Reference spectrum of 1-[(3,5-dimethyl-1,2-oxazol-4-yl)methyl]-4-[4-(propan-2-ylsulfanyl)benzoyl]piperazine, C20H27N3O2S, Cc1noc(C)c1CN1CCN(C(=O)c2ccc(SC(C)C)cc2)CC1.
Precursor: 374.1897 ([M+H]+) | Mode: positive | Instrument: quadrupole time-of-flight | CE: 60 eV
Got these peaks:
[
	68.050 37 <C4H6N+>
	109.012 535 <C6H5S+>
	110.061 53 <C6H8NO+>
	137.007 999 <C7H5OS+>
	179.053 48 <C10H11OS+>
]
Collision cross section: 202.5
